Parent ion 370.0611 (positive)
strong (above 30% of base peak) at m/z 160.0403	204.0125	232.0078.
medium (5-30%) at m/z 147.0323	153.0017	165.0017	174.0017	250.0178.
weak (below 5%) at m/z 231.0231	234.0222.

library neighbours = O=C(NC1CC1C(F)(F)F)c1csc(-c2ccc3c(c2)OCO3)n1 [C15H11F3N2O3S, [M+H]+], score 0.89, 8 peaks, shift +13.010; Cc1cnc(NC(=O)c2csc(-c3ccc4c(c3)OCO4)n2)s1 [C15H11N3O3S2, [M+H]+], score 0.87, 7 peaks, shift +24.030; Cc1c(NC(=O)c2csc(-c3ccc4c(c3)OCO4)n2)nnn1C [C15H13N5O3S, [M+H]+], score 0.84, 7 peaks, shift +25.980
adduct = [M+H]+
candidate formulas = C14H5F2N9O2 (+1.1 ppm), C16H11N5O4S (+1.8 ppm), C14H19ClF2NO2PS (+2.0 ppm); 149 CHNOPSFCl formulas within 10 ppm
formula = C16H11N5O4S
smiles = Cc1nc(Cc2noc(-c3csc(-c4ccc5c(c4)OCO5)n3)n2)no1
instrument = Bruker timsTOF Pro 2
collision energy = 40 eV
ccs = 186.4
